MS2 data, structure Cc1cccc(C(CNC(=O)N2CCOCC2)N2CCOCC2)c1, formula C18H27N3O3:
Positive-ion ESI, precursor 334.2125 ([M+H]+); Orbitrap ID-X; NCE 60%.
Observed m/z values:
42.0337,11; 45.0333,3; 70.0284,100; 71.0488,4; 88.0753,8
91.0539,3; 110.0961,4; 114.0546,62
